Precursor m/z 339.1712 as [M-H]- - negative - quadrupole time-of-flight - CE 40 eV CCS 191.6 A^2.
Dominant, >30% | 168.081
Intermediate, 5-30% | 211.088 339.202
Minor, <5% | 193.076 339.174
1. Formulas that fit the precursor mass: C20H24N2O3 (-0.6 ppm), C17H28ClF3O (+1.2 ppm), C15H27F3N2OS (-3.4 ppm), C12H29ClN6OS (-8.0 ppm); 43 CHNOPSFCl formulas within 10 ppm
2. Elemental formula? C20H24N2O3
3. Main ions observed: 211.088 C13H11N2O-; 168.081 C12H10N-
4. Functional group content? amide, alcohol, aniline nitrogen, benzene ring
5. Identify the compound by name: N-{[3-(2-hydroxyethyl)oxolan-3-yl]methyl}-2-(phenylamino)benzamide
6. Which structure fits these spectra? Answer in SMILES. O=C(NCC1(CCO)CCOC1)c1ccccc1Nc1ccccc1
